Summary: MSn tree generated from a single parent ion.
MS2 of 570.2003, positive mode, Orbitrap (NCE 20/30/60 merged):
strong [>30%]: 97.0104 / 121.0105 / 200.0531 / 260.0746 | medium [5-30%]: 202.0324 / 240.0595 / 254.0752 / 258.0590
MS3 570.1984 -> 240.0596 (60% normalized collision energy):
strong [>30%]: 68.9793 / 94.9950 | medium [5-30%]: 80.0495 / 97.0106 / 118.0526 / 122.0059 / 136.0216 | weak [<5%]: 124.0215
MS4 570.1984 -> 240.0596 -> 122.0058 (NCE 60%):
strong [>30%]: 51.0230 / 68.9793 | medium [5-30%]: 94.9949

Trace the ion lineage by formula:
C31H32N5O2S2+ -(C18H22N2O2S)-> C13H10N3S+
Name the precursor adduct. [M+H]+. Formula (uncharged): C31H31N5O2S2. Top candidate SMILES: COCCCc1sc(-c2ccccc2)nc1C(=O)Nc1ccccc1-c1nc2cc(CN3CCCC3)cnc2s1.
